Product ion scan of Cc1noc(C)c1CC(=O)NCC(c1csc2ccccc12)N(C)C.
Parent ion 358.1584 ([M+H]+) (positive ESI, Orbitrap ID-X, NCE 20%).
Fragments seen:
Low abundance, below 5%: m/z 110.0600 [C6H8NO+], 358.1578 [C19H24N3O2S+]
Less abundant, 5-30%: m/z 46.0651 [C2H8N+]
Abundant, above 30% of base peak: m/z 313.1003 [C17H17N2O2S+], 176.0527 [C10H10NS+]
